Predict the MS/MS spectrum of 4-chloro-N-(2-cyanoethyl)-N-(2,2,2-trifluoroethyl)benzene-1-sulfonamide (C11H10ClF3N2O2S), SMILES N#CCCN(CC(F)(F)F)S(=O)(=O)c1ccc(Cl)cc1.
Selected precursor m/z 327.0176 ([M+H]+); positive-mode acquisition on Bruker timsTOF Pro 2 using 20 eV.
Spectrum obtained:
short, below 5%: 112.037,139.006,215.988 | medium, 5-30%: 98.984,111.000,327.017 | tall, above 30% of base peak: 174.962
